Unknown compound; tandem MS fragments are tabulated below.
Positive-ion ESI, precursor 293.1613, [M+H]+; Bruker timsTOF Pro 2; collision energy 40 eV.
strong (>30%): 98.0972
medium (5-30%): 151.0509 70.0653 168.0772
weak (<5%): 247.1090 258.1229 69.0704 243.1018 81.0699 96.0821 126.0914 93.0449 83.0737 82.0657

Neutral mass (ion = [M+H]+): 293.1613 - 1.0073 = 292.1540 Da.
10 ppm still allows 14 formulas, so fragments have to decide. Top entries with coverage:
C14H20N4O3 +1.7 ppm, 95%
C11H21FN4O4 -2.3 ppm, 82%
C12H22F2N4S +2.4 ppm, 82%
C9H21ClN8O +4.6 ppm, 95%
C8H21N8O2P +5.2 ppm, 90%
Result: C14H20N4O3 (+1.7 ppm, RDBE 7). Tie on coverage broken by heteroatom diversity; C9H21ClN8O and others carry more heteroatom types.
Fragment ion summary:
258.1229 C14H16N3O2+, loss of H5NO
247.1090 C13H15N2O3+, loss of CH6N2
168.0772 C7H10N3O2+, loss of C7H11NO
151.0509 C7H7N2O2+, loss of C7H14N2O
98.0972 C6H12N+, loss of C8H9N3O3
70.0653 C4H8N+, loss of C10H13N3O3
Parts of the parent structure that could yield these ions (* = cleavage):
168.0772 *Nc1cnc(OC)c(C(N)=O)c1
151.0509 *c1cnc(OC)c(C(N)=O)c1
98.0972 *C1(C)CCCNC1
70.0653 *CCCNC*
Best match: 2-methoxy-5-(3-methylpiperidine-3-amido)pyridine-3-carboxamide (C14H20N4O3), SMILES COc1ncc(NC(=O)C2(C)CCCNC2)cc1C(N)=O
